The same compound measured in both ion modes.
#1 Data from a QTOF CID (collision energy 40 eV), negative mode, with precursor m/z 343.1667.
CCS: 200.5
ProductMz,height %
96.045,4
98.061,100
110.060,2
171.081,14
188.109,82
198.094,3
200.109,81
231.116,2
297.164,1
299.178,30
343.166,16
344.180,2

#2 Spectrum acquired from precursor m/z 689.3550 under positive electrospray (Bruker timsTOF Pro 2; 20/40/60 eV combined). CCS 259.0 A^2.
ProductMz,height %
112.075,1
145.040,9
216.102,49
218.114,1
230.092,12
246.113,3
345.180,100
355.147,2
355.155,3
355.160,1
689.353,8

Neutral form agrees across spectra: 344.1740 from 343.1667 as [M-H]-; 344.1739 from 689.3550 as [2M+H]+.
formula	C19H24N2O4
fragments	from the [2M+H]+ precursor, 345.180 C19H25N2O4+, 216.102 C13H14NO2+, 145.040 C8H5N2O+
name	1-{4-[(2-oxopiperidin-1-yl)methyl]benzoyl}piperidine-4-carboxylic acid
smiles	O=C(O)C1CCN(C(=O)c2ccc(CN3CCCCC3=O)cc2)CC1
